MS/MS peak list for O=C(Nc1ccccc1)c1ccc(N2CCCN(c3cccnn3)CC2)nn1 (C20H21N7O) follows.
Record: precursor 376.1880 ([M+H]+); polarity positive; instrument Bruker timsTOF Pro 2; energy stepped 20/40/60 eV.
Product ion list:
95.061 4
107.061 4
108.056 24
134.072 26
136.088 43
162.103 34
185.084 5
213.114 6
227.094 5
255.126 15
283.131 49
376.189 100
CCS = 192.2
